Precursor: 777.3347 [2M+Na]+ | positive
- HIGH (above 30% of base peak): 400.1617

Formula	C20H22F3N3O
Instrument	Bruker timsTOF Pro 2
Collision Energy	20 eV
Ccs	277.5
